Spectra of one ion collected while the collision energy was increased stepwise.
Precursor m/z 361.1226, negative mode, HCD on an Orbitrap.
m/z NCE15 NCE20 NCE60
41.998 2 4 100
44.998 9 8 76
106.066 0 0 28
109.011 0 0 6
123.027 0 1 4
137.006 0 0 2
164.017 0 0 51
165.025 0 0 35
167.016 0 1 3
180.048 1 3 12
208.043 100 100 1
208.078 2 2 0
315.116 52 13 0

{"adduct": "[M+HCOO]-", "fragments": "315.116 C17H19N2O2S-, 180.048 C9H10NOS-, 165.025 C8H7NOS-, 164.017 C8H6NOS-, 106.066 C7H8N-, 41.998 CNO-", "formula": "C17H20N2O2S", "smiles": "CSc1ccc(C(O)CNC(=O)Nc2ccccc2C)cc1"}
